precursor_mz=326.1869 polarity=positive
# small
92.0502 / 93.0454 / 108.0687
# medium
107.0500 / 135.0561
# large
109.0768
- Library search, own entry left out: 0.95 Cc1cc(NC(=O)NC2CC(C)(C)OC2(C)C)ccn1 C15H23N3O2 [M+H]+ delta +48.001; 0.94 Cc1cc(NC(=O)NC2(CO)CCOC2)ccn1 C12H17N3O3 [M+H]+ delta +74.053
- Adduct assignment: [M+H]+
- Formula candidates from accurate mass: C10H25FN7O2P (+1.5 ppm), C19H23N3O2 (+1.8 ppm), C9H24FN9OS (-3.8 ppm), C18H28ClNO2 (-3.8 ppm), C11H27N5O4S (+3.8 ppm); 26 CHNOPSFCl formulas within 10 ppm
- Give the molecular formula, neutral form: C19H23N3O2
- Calculate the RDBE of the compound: 10
- Candidate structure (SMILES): Cc1cnccc1NC(=O)NCc1ccccc1OC1CCCC1
- Instrument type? Bruker timsTOF Pro 2
- Energy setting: 40 eV
- Collision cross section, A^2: 184.4
